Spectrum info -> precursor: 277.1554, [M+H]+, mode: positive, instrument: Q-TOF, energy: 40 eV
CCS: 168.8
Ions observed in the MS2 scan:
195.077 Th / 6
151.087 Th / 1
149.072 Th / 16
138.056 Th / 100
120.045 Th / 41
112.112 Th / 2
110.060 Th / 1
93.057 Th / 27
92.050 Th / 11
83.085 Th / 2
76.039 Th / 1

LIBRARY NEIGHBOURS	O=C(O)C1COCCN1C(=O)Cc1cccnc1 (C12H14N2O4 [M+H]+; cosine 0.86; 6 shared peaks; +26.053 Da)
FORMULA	C15H20N2O3
PRECURSOR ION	C15H21N2O3+
FRAGMENTS	195.077 C9H11N2O3+, 149.072 C8H9N2O+, 138.056 C7H8NO2+, 120.045 C7H6NO+, 93.057 C6H7N+, 92.050 C6H6N+
SMILES	O=C(O)CN(C(=O)Cc1cccnc1)C1CCCCC1
NAME	2-[N-cyclohexyl-2-(pyridin-3-yl)acetamido]acetic acid
